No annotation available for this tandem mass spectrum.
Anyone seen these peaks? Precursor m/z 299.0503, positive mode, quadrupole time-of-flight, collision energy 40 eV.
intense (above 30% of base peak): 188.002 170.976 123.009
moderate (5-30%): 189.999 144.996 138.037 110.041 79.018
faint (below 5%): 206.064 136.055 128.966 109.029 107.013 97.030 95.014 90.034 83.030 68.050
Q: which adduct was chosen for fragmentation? [M+H]+. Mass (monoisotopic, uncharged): 298.0424. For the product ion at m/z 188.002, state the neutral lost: C6H6FN. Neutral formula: C12H11FN2O4S. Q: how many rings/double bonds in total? 8. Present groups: amide, sulfonamide, benzene ring, furan, aryl fluoride. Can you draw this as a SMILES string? Cc1oc(C(=O)Nc2ccccc2F)cc1S(N)(=O)=O. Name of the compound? N-(2-fluorophenyl)-5-methyl-4-sulfamoylfuran-2-carboxamide.
